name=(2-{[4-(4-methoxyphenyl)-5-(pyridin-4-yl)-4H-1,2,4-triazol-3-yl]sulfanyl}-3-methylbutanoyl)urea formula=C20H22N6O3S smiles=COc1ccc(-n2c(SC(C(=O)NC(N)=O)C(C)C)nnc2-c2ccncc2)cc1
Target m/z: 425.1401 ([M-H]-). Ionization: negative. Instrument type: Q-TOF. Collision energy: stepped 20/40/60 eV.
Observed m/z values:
mz,intensity,formula
107.050,4,C7H7O-
132.032,4,
236.071,12,
251.094,12,C14H11N4O-
266.105,19,
268.042,3,
283.066,46,C14H11N4OS-
382.135,100,C19H20N5O2S-
CCS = 199.0
